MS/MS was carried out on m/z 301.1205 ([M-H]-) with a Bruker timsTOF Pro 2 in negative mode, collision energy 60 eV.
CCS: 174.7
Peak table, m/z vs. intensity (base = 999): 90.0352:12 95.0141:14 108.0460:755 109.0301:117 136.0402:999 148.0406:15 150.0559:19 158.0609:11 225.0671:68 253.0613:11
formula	C16H18N2O4
smiles	COc1cc(C)c(NC(=O)c2ccc(C)[nH]c2=O)cc1OC
